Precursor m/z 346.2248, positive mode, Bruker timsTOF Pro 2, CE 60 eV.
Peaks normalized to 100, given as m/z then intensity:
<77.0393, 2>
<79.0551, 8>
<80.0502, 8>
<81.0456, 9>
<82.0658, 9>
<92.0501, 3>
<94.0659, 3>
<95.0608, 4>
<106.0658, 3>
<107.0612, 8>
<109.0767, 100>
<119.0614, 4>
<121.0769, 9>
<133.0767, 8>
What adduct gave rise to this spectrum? [M+H]+
Suggest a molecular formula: C18H27N5O2
Tentative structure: C(=O)(Cn1nc(C)cc1C)N1CC(CO)C(c2cnn(C(C)C)c2)C1
